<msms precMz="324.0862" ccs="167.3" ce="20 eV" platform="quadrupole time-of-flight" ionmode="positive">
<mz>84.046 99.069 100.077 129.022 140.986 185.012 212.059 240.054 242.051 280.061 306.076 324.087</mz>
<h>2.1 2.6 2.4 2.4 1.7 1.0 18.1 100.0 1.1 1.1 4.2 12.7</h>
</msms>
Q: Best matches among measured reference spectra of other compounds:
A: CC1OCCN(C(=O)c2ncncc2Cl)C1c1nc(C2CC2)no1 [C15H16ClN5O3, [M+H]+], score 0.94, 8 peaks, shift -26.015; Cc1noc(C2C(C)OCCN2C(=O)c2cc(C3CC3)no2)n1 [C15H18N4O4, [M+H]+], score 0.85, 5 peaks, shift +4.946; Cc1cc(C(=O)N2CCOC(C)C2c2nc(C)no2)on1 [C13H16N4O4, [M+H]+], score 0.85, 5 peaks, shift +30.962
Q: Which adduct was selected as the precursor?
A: [M+H]+
Q: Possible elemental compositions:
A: C13H14ClN5O3 (+1.3 ppm), C11H13N7O3S (-3.5 ppm), C10H20ClF2NO4S (+6.1 ppm); 70 CHNOPSFCl formulas within 10 ppm
Q: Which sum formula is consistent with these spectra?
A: C13H14ClN5O3
Q: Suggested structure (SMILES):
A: n1cncc(Cl)c1C(=O)N1CCOC(C)C1c1nc(C)no1
